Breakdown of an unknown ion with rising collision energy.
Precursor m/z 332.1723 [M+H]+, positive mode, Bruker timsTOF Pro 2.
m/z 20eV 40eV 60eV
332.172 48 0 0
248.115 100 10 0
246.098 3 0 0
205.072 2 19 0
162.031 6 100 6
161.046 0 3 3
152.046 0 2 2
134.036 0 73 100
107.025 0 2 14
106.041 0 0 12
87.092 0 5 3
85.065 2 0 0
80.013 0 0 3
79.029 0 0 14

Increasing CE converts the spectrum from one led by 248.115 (C11H14N5O2+) to one led by 134.036 (C6H4N3O+).
FORMULA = C16H21N5O3
SMILES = CC(C)(C)C(=O)N1CCN(C(=O)c2ccc3[nH]c(=O)[nH]c3n2)CC1
